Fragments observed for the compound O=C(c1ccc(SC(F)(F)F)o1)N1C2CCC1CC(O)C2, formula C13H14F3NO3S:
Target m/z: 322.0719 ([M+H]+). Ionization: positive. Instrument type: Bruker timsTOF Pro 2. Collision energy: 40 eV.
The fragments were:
194.9729 100 C6H2F3O2S+
138.9832 29 C4H2F3S+
211.9995 26 C6H5F3NO2S+
322.0731 23 C13H15F3NO3S+
93.0709 15
91.0552 14
196.9886 10 C6H4F3O2S+
77.0396 9
Collision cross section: 166.3
